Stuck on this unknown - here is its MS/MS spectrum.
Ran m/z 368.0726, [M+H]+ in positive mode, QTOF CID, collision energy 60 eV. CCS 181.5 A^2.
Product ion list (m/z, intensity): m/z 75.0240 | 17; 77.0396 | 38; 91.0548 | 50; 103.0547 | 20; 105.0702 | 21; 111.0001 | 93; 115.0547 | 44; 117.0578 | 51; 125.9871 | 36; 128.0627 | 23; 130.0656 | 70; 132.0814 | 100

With [M+H]+ as the ion type, we get M = 368.0726 - 1.0073 = 367.0653.
Mass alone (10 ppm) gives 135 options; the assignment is C17H18ClNO4S, error +2.2 ppm, RDBE 9.
Interpreting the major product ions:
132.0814 C9H10N+, loss of C8H9ClO4S
130.0656 C9H8N+, loss of C8H11ClO4S
117.0578 C8H7N+, loss of C9H12ClO4S
115.0547 C9H7+, loss of C8H12ClNO4S
111.0001 C6H4Cl+, loss of C11H15NO4S
91.0548 C7H7+, loss of C10H12ClNO4S; benzyl/tropylium
77.0396 C6H5+, loss of C11H14ClNO4S; phenyl
The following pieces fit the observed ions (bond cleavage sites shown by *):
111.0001 *c1ccc(Cl)cc1*
91.0548 *C(*)c1ccccc1
77.0396 *c1ccccc1
Answer: 4-(4-chloro-2-methoxybenzenesulfonyl)-2-phenylmorpholine; C17H18ClNO4S; COc1cc(Cl)ccc1S(=O)(=O)N1CCOC(c2ccccc2)C1
